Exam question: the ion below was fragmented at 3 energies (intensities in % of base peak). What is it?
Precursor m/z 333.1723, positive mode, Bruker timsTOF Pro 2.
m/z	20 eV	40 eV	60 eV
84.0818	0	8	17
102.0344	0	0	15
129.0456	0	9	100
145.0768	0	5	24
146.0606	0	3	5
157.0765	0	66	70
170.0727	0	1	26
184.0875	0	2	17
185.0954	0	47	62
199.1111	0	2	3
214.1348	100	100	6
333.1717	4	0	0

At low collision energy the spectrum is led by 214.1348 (C13H16N3+); at high energy, 129.0456 (C8H5N2+) takes over.
1. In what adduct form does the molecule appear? [M+H]+
2. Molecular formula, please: C20H20N4O
3. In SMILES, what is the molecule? N#Cc1ccccc1N1CCN(C(C)c2nc3ccccc3o2)CC1
